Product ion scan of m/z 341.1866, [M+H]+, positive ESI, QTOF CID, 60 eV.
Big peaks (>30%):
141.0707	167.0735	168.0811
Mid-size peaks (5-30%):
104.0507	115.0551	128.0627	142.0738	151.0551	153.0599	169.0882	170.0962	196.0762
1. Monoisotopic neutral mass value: 340.1787
2. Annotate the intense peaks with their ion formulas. 196.0762 C13H10NO+; 170.0962 C12H12N+; 168.0811 C12H10N+; 167.0735 C12H9N+; 153.0599 C11H7N+
3. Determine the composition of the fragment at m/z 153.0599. C11H7N+
4. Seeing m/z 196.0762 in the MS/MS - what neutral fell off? C7H15NO2
5. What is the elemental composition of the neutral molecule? C20H24N2O3
6. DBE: 10
7. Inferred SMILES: c1ccccc1-c1ccc(C(=O)N2CC(OC)CC2COC)c(C)n1
